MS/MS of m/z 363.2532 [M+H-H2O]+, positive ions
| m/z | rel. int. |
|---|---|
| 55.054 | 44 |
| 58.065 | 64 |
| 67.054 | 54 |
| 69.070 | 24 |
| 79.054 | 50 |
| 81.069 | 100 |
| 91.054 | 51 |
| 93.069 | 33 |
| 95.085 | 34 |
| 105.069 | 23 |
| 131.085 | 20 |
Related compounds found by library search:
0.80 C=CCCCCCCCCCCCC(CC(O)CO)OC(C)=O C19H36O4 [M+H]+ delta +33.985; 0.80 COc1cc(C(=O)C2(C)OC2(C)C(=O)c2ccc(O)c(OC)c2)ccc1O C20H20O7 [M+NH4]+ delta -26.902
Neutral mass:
380.2563
Which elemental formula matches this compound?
C22H36O5
Assign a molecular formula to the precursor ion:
C22H35O4+
Fragment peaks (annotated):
95.085 C7H11+; 93.069 C7H9+; 91.054 C7H7+; 81.069 C6H9+; 79.054 C6H7+; 69.070 C5H9+; 67.054 C5H7+; 55.054 C4H7+
double_bond_equivalents:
5
Class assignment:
Fatty acids and conjugates
Translate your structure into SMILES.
CCCCC(C)CC(O)C=CC1C(O)CC(=O)C1CCCCC=CC(=O)O
Give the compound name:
Limaprost
Instrument:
Orbitrap ID-X
Energy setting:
60% (normalized)
